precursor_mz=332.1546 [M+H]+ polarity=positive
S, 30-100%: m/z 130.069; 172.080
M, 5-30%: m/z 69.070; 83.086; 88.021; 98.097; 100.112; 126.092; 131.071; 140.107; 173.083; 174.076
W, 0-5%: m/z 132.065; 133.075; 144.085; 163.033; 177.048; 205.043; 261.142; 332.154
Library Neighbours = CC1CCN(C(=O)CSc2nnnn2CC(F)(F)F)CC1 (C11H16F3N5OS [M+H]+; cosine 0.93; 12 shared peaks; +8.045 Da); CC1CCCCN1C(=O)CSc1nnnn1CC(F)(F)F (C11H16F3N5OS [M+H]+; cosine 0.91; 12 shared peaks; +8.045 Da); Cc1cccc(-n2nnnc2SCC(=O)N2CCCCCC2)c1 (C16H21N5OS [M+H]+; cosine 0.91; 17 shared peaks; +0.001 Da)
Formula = C16H21N5OS
Groups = amide; thioether; benzene ring; piperidine
Smiles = C1CC(C)CCN1C(=O)CSc1nnnn1-c1cccc(C)c1
Instrument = Bruker timsTOF Pro 2
Collision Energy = 20/40/60 eV combined
Ccs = 181.7
